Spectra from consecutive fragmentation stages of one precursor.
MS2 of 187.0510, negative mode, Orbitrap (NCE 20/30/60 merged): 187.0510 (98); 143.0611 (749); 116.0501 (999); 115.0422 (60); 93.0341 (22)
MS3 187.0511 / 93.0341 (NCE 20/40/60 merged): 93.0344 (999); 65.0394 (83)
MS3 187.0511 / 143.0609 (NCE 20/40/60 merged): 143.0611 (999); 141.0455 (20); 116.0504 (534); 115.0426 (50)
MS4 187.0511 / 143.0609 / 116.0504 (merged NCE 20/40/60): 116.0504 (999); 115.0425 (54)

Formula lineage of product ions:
C10H7N2O2-, minus C4H2N2O gives C6H5O-
C10H7N2O2-, minus CO2 gives C9H7N2-, minus CHN gives C8H6N-
Ionized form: [M-H]-
Give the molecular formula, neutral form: C10H8N2O2
2D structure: O=C(O)c1ccccc1-c1cn[nH]c1
Proposed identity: 2-(1H-pyrazol-4-yl)benzoic acid
